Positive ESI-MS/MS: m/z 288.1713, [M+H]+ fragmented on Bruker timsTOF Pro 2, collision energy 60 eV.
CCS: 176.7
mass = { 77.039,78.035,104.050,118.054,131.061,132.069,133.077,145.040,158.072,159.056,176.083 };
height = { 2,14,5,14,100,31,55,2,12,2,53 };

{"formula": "C16H21N3O2", "smiles": "c1c(C)nc2cc(C(=O)NC3CCC(CO)CC3)ccn12"}
